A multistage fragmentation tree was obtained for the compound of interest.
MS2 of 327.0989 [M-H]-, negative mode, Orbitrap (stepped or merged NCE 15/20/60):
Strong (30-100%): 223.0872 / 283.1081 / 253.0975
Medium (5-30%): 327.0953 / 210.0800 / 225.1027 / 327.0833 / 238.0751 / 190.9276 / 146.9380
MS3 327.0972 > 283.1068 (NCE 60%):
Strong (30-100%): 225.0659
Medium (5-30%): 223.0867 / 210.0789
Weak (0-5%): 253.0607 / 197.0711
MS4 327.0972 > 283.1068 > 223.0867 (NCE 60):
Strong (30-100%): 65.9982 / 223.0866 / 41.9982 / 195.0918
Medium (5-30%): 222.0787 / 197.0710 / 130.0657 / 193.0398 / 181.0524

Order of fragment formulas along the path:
C17H15N2O5- -(CO2)-> C16H15N2O3- -(C2H4O2)-> C14H11N2O-
formula	C17H16N2O5
class	Naphthyridines
smiles	COc1cc2nc(O)c3c(C)nc(C)c(C(=O)O)c3c2cc1OC
